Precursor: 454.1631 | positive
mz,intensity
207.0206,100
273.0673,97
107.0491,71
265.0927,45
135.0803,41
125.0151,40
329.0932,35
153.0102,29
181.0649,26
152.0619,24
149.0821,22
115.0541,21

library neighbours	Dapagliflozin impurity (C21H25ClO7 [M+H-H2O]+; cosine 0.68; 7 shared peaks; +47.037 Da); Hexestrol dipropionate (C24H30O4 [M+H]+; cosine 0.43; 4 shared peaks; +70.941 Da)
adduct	[M+NH4]+
neutral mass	436.1289
candidate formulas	C10H23Cl2F5N8O (+0.2 ppm), C22H25ClO7 (+0.9 ppm), C16H32Cl2FN2O2PS (+2.2 ppm), C17H29F4O2PS2 (+2.3 ppm), C14H30Cl2N4O5S (-4.9 ppm); 133 CHNOPSFCl formulas within 5 ppm
formula	C22H25ClO7
fragments	329.0932 C19H18ClO3+; 273.0673 C16H14ClO2+; 207.0206 C11H8ClO2+; 181.0649 C13H9O+; 135.0803 C9H11O+; 125.0151 C7H6Cl+; 115.0541 C9H7+; 107.0491 C7H7O+
class	Benzenoids > Benzene and substituted derivatives > Diphenylmethanes
name	Ertugliflozin
smiles	C1(O)C(O)C2(CO)COC(c3ccc(Cl)c(Cc4ccc(OCC)cc4)c3)(O2)C1O
instrument	Orbitrap ID-X, MSn scans merged into one pseudo-MS2
collision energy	stepped or merged NCE 20/40/45/60
